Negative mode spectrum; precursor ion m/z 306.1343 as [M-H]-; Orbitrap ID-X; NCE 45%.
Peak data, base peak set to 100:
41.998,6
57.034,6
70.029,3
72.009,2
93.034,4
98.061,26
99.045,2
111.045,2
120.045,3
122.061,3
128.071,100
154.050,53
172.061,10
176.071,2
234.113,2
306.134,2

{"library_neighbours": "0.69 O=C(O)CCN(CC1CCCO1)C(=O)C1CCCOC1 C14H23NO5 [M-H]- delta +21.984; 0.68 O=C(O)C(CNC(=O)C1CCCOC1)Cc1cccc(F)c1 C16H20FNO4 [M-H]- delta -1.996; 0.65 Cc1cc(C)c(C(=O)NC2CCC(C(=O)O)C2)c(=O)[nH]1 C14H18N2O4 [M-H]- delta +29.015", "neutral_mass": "307.1420", "formula": "C16H21NO5", "diagnostic_ions": "41.998 = cyanate", "smiles": "CCOc1ccccc1CNC(=O)C1CC(C)C(C(=O)O)O1"}
